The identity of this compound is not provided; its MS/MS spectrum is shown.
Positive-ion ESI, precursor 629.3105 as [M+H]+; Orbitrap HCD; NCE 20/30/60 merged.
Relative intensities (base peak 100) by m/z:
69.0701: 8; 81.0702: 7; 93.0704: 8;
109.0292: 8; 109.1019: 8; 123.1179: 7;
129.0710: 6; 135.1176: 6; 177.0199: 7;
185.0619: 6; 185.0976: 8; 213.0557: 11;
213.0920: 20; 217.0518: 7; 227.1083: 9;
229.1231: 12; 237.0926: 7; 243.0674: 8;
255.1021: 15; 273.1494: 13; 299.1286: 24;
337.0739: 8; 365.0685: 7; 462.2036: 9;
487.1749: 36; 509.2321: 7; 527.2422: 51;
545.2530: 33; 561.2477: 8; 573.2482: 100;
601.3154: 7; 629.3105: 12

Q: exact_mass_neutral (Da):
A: 628.3036
Q: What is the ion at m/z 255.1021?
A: C16H15O3+
Q: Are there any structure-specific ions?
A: 69.0701 = prenyl cation
Q: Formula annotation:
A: C38H44O8
Q: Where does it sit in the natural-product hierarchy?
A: Terpenoids / Meroterpenoids
Q: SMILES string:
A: C=C(C)C1CCC2(C)CC1c1c(O)c3c(c(CC=C(C)C)c1O2)OC12C(=CC4CC1C(C)(C)OC2(CC=C(C)C(=O)O)C4=O)C3=O
Q: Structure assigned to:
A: Gambogellic Acid
